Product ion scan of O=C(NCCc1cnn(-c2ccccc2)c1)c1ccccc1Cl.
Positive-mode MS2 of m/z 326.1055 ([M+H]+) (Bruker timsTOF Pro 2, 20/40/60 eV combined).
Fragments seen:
75.0228[5] "C6H3+"
77.0385[11] "C6H5+"
104.0496[7] "C7H6N+"
110.9999[32] "C6H4Cl+"
130.0656[5] "C9H8N+"
138.9950[100] "C7H4ClO+"
144.0809[5]
156.0681[3] "C10H8N2+"
171.0924[33] "C11H11N2+"
326.1059[43] "C18H17ClN3O+"
CCS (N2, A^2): 173.3
